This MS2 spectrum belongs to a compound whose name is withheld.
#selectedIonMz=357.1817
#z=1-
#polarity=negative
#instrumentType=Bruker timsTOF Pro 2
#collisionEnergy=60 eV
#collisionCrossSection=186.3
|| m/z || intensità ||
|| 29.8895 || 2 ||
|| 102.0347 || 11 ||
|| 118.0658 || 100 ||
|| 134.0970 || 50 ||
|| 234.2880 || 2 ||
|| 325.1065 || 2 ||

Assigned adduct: [M+HCOO]-. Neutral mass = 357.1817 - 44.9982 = 312.1835 Da.
Of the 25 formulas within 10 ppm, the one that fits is C19H24N2O2 (-0.9 ppm, RDBE 9).
Fragment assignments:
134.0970 C9H12N-, loss of C11H13NO4
118.0658 C8H8N-, loss of C12H17NO4
102.0347 C7H4N-, loss of C13H21NO4
Substructures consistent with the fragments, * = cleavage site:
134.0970 *C(c1ccncc1)C(C)C
Everything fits COc1ccc(CCNC(=O)C(c2ccncc2)C(C)C)cc1, a C19H24N2O2 molecule.
Alternative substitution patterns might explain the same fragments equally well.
